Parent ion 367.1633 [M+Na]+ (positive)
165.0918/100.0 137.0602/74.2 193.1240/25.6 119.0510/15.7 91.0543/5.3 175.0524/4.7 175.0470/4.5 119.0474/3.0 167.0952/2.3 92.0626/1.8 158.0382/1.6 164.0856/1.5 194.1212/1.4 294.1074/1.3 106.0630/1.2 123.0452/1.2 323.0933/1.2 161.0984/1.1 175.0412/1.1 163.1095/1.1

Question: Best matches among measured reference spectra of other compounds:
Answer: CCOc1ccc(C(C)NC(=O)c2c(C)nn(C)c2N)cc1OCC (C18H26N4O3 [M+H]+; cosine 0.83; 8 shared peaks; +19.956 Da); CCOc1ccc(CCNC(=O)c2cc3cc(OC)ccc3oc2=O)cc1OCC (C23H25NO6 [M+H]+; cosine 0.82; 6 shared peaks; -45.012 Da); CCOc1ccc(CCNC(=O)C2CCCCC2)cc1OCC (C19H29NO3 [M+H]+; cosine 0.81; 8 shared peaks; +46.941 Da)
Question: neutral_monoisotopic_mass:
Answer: 344.1736
Question: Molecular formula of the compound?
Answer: C19H24N2O4
Question: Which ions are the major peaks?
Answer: 193.1240 C12H17O2+, 165.0918 C10H13O2+, 137.0602 C8H9O2+
Question: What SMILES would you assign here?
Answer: CCOc1ccc(C(C)NC(=O)c2coc(C3CC3)n2)cc1OCC
Question: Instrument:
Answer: Bruker timsTOF Pro 2
Question: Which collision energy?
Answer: 40 eV
Question: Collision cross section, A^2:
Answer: 197.5
